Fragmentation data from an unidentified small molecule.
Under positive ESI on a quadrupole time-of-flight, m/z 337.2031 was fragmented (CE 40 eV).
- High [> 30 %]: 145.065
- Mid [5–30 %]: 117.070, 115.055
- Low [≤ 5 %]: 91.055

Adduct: [M+H]+
Formula: C20H24N4O
Groups: amide; aniline nitrogen; benzene ring
Smiles: Cc1ccc(N2CCCN(C(=O)c3ccc4c(c3)CCC4)CC2)nn1
Name: 1-(2,3-dihydro-1H-indene-5-carbonyl)-4-(6-methylpyridazin-3-yl)-1,4-diazepane
